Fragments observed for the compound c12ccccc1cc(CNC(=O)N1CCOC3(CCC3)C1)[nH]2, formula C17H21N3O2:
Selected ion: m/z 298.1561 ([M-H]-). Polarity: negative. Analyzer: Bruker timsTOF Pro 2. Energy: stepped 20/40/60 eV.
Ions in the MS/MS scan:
strong (>30%): 171.056 [C10H7N2O-]
medium (5-30%): 116.050 [C8H6N-] 169.098 [C8H13N2O2-] 298.157 [C17H20N3O2-]
weak (<5%): 126.092 [C7H12NO-] 143.060 [C9H7N2-]
CCS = 174.7
